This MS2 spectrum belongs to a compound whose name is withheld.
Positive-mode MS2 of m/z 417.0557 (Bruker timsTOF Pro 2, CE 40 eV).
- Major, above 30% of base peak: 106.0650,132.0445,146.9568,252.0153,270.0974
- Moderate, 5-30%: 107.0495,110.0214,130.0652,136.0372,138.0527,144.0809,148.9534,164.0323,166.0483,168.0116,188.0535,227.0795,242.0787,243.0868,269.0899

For [M+H]+ the neutral molecule weighs 417.0557 - 1.0073 = 416.0484.
Mass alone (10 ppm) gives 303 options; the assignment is C17H15F3N2O3S2, error +1.9 ppm, RDBE 10.
Subformula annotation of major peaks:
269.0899 C13H12F3N2O+, loss of C4H4O2S2
252.0153 C11H10NO2S2+, loss of C6H6F3NO
227.0795 C11H10F3N2+, loss of C6H6O3S2
168.0116 C7H6NO2S+, loss of C10H10F3NOS
164.0323 C6H5F3NO+, loss of C11H11NO2S2
146.9568 C4H3O2S2+, loss of C13H13F3N2O
138.0527 C5H7F3N+, loss of C12H9NO3S2
132.0445 C8H6NO+, loss of C9H10F3NO2S2
106.0650 C7H8N+, loss of C10H8F3NO3S2
Substructure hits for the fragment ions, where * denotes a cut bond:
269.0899 *Nc1ccc(CC(=O)N(CC#C)CC(F)(F)F)cc1
252.0153 *Cc1ccc(NS(=O)(=O)c2cccs2)cc1
168.0116 *Cc1ccc(NS(*)(=O)=O)cc1
164.0323 *C(=O)N(CC#C)CC(F)(F)F
Correct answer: C#CCN(CC(F)(F)F)C(=O)Cc1ccc(NS(=O)(=O)c2cccs2)cc1 with formula C17H15F3N2O3S2
